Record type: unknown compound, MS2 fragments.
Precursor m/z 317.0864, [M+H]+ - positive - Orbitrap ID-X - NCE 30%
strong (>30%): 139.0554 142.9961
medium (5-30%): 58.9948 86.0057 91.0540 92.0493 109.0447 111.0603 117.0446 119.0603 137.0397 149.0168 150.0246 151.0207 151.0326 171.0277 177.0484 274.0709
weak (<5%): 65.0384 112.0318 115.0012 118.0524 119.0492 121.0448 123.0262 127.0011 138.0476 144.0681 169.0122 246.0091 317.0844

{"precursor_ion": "C15H14FN4OS+", "fragments": "171.0277 C8H8FOS+; 151.0207 C8H7OS+; 139.0554 C8H8FO+; 137.0397 C8H6FO+; 111.0603 C7H8F+; 109.0447 C7H6F+; 91.0540 C7H7+; 58.9948 C2H3S+", "diagnostic_ions": "109.0447 = fluorobenzyl", "formula": "C15H13FN4OS", "rdbe": "11", "groups": "thioether, benzene ring, aryl fluoride", "smiles": "Fc1ccccc1OCCSc1nnnn1-c1ccccc1"}
